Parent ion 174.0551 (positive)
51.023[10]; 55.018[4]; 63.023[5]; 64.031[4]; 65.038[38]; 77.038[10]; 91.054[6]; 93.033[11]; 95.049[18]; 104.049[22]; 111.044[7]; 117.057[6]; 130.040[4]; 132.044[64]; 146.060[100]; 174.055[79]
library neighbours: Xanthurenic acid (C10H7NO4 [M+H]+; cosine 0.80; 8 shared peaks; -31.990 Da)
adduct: [M+H-H2O]+
neutral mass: 191.0582
formula: C10H9NO3
diagnostic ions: 77.038 = phenyl
smiles: O=C(O)CCc1nc2ccccc2o1
name: 3-(1,3-benzoxazol-2-yl)propanoic acid
instrument: Orbitrap ID-X, MSn scans merged into one pseudo-MS2
collision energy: NCE 20/30/40/45/60 merged
